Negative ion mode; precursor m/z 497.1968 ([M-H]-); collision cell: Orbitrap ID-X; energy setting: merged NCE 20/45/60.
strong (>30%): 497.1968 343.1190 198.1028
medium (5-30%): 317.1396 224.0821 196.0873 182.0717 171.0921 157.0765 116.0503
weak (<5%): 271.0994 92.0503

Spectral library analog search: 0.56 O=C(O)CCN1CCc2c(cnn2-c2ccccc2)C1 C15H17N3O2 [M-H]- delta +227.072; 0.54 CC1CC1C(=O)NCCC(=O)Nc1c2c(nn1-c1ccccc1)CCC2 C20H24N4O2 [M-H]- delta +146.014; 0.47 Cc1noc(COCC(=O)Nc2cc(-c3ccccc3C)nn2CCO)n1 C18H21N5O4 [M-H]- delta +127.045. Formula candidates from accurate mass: C17H32F5N4O5P (+2.1 ppm), C15H29F6N8O2P (-2.9 ppm), C32H26N4O2 (-3.0 ppm), C20H40ClN4O2PS2 (+4.4 ppm), C27H29F3N4S (-4.9 ppm); 165 CHNOPSFCl formulas within 5 ppm. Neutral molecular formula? C32H26N4O2. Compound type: Anilides. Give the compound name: Conivaptan. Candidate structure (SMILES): Cc1nc2c([nH]1)CCN(C(=O)c1ccc(NC(=O)c3ccccc3-c3ccccc3)cc1)c1ccccc1-2.
